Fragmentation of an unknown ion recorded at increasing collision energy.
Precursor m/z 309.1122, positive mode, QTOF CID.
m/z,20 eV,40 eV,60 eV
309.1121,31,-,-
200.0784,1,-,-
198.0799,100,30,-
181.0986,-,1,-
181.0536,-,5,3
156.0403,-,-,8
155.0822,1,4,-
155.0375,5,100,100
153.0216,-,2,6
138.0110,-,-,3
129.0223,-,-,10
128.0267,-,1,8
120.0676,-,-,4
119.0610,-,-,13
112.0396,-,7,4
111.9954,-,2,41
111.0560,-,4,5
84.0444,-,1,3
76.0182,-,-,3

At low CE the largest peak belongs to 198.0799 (C9H13ClN3+); by high CE, 155.0375 (C7H8ClN2+) is largest.
The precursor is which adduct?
[M+H]+
Fragmentation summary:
198.0799 C9H13ClN3+, 155.0375 C7H8ClN2+, 129.0223 C5H6ClN2+, 119.0610 C7H7N2+, 111.9954 C5H3ClN+
What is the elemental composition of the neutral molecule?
C14H17ClN4O2
Report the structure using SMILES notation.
O=C1NCCC1C(=O)N1CCN(c2ccc(Cl)cn2)CC1
